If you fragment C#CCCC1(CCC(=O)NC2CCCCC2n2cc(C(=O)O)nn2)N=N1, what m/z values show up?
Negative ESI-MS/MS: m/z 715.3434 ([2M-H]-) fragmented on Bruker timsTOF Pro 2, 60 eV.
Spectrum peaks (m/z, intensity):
strong (>30%): 68.025 [C2H2N3-] 137.108
medium (5-30%): 91.056 [C7H7-] 93.073 [C7H9-] 135.094 [C8H11N2-] 136.078 [C8H10NO-] 164.082 [C8H10N3O-]
